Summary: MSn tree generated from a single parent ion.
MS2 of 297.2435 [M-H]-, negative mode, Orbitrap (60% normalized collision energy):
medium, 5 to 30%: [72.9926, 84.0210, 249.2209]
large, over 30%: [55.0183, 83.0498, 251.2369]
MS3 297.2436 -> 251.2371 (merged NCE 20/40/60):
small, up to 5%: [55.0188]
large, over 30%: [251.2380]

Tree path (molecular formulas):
C18H33O3- -(CH2O2)-> C17H31O-
FORMULA	C18H34O3
SMILES	CCCCCCCCC=CCCCCCCC(O)C(=O)O
NAME	2-hydroxyoleic acid
